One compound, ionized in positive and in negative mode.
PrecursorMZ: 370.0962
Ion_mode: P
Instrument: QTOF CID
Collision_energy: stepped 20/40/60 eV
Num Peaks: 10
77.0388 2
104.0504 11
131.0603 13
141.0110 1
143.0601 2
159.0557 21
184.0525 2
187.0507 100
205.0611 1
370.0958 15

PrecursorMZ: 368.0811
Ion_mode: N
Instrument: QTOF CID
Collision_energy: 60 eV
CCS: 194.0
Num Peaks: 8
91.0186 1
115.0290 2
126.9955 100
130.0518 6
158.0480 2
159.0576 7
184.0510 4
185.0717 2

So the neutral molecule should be 369.0889 from 370.0962 as [M+H]+, 369.0884 from 368.0811 as [M-H]-.
Q: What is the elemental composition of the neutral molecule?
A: C19H16ClN3O3
Q: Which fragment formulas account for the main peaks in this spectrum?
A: from the [M-H]- precursor, 184.0510 C10H6N3O-, 126.9955 C6H4ClO-
Q: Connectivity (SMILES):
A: Cc1ccc2c(O)c(C(=O)N3CC(Oc4ccccc4Cl)C3)cnc2n1
